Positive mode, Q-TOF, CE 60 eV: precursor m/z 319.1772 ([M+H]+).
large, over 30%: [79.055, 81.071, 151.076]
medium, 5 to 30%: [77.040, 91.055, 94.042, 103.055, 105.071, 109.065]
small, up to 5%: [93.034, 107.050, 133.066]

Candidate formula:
C16H22N4O3
Connectivity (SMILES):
Cc1oc(C(C)C)cc1C(=O)N1CCOC(Cn2ccnn2)C1
